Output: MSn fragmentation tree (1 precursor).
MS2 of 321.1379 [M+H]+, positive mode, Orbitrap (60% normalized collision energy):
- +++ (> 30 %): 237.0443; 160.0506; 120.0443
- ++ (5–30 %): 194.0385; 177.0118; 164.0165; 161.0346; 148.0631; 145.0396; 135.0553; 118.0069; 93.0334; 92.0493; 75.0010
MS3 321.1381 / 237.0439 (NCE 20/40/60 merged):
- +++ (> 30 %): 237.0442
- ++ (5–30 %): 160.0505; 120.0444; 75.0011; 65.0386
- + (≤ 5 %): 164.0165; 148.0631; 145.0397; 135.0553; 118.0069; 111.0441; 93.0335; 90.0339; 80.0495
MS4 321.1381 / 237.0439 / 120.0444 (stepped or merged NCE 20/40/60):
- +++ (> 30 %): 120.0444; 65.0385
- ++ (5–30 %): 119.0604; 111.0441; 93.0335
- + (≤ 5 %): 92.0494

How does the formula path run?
C15H21N4O2S+, minus C6H12 gives C9H9N4O2S+
FORMULA	C15H20N4O2S
SMILES	CCCSc1n[nH]c(=O)nc1Nc1ccccc1OC(C)C
